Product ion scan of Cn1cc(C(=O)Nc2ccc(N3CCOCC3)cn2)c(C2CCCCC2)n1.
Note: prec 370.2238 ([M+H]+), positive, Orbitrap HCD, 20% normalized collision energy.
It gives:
134.096 11 [C9H12N+] / 165.138 3 [C10H17N2+] / 191.117 3 [C11H15N2O+] / 352.213 7 [C20H26N5O+] / 370.223 100 [C20H28N5O2+]
